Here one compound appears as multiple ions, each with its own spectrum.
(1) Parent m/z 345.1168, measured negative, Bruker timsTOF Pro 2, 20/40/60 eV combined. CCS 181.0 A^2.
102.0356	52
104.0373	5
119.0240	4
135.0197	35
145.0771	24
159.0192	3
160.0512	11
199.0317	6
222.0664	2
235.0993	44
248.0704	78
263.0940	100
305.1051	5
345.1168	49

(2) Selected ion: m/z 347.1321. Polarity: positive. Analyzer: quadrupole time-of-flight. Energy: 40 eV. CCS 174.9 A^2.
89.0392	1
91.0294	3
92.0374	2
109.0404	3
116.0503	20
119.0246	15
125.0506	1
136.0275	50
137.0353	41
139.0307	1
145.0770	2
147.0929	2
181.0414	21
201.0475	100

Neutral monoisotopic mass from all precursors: 346.1241 from 345.1168 as [M-H]-, 346.1248 from 347.1321 as [M+H]+.
Which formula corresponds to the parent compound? C17H16F2N4O2. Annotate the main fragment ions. from the [M-H]- precursor, 263.0940 C15H11N4O-; 235.0993 C14H11N4-; 160.0512 C8H6N3O-; 145.0771 C9H9N2-; 135.0197 C6H3N2O2-. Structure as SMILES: CN(Cc1cccc(C#N)c1)C(=O)Nc1cccnc1OCC(F)F.
